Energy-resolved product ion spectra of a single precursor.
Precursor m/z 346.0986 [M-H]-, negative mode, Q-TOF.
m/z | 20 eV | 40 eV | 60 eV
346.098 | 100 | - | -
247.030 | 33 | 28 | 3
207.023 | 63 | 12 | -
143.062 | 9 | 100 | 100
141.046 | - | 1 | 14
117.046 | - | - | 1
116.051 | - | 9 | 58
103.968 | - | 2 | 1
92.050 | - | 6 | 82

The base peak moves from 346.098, C15H16N5O3S-, at the lowest energy to 143.062, C9H7N2-, at the highest.
Product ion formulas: 207.023 C9H7N2O2S-; 143.062 C9H7N2-; 141.046 C9H5N2-
Which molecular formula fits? C15H17N5O3S
Proposed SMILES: CC(C)(C)c1nc(NS(=O)(=O)c2cnn(-c3ccccc3)c2)no1
What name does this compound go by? N-(5-tert-butyl-1,2,4-oxadiazol-3-yl)-1-phenyl-1H-pyrazole-4-sulfonamide
